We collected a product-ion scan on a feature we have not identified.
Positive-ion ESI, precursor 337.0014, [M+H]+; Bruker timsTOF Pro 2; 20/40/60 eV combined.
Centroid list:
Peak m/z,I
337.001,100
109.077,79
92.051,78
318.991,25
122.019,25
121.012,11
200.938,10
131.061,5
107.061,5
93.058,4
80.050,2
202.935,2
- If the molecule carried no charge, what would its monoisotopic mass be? 335.9932
- Parent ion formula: C14H14BrN2OS+
- Exercise: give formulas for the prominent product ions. 318.991 C14H12BrN2S+, 200.938 C7H6BrS+, 131.061 C8H7N2+, 122.019 C7H6S+, 121.012 C7H5S+, 109.077 C6H9N2+, 107.061 C6H7N2+, 92.051 C6H6N+
- Composition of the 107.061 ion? C6H7N2+
- Which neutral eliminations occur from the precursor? H2O (water) to 318.991
- Which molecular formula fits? C14H13BrN2OS
- Ring/double-bond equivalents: 9
- What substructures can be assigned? amide, thioether, benzene ring, pyridine, aryl bromide
- Top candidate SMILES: O=C(CSc1ccc(Br)cc1)NCc1ccccn1
